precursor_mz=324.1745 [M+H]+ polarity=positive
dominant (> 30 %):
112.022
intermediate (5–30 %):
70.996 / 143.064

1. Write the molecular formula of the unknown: C16H25N3O2S
2. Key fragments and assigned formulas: 143.064 C6H11N2S+; 112.022 C5H6NS+
3. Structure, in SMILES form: CCOC1CC(NC(=O)N(C)Cc2csc(C)n2)C12CCC2
4. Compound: 3-{3-ethoxyspiro[3.3]heptan-1-yl}-1-methyl-1-[(2-methyl-1,3-thiazol-4-yl)methyl]urea
5. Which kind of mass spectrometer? Bruker timsTOF Pro 2
6. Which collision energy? 40 eV
7. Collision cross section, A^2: 182.3
